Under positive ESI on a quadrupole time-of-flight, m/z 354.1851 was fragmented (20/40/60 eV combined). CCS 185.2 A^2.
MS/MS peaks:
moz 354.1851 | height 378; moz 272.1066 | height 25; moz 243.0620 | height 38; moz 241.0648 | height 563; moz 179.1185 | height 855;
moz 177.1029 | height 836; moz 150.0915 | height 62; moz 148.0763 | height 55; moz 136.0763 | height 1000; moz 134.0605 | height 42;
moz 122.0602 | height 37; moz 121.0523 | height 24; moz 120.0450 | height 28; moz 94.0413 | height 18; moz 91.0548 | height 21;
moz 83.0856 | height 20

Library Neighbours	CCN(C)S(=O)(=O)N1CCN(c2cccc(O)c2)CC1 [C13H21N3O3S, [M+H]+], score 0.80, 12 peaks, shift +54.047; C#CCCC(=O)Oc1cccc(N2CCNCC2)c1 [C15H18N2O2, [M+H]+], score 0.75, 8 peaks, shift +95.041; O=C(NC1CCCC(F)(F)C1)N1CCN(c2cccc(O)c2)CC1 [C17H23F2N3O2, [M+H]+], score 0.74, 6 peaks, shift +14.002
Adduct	[M+H]+
Formula	C17H27N3O3S
Smiles	N1(S(=O)(=O)N(C)C2CCCCC2)CCN(c2cccc(O)c2)CC1
